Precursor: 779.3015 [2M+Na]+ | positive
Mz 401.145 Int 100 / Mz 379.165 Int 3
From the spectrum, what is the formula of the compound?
C20H21F3N2O2
Instrument:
Bruker timsTOF Pro 2
Which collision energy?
40 eV
Collision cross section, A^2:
264.9
